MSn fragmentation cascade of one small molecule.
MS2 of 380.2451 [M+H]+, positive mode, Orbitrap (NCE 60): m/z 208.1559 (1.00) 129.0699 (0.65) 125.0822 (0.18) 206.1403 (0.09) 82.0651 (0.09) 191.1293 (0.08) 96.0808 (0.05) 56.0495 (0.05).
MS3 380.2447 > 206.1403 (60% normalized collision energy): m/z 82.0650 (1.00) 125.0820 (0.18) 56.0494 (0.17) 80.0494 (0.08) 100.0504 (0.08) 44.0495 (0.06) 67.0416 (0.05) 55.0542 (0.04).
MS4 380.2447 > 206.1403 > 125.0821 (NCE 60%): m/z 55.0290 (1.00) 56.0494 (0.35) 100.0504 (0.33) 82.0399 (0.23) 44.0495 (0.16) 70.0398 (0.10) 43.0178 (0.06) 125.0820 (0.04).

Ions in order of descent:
C22H30N5O+ -(C12H14O)-> C10H16N5+ -(C5H7N)-> C5H9N4+
Formula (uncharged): C22H29N5O
SMILES: O=C(CC1CCc2ccccc2C1)N1CCC(c2nnc3n2CCNC3)CC1
